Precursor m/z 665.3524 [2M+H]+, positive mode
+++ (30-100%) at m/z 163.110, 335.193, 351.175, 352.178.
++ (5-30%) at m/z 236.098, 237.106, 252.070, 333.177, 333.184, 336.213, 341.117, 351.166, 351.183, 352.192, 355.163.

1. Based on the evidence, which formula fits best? C18H24N2O4
2. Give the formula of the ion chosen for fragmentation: C36H49N4O8+
3. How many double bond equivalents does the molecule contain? 8
4. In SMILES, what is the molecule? CC(C)COc1ccccc1CNC(=O)CCN1C(=O)CCC1=O
5. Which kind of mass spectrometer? Bruker timsTOF Pro 2
6. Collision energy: stepped 20/40/60 eV
7. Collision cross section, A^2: 255.3
